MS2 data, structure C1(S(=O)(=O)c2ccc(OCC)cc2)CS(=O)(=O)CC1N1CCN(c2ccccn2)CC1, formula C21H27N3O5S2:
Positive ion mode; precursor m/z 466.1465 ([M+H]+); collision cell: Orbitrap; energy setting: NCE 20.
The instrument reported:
| m/z | rel_int |
| :--- | :--- |
| 121.0761 | 48 |
| 147.0919 | 4 |
| 164.1185 | 26 |
| 190.1342 | 24 |
| 466.1475 | 100 |
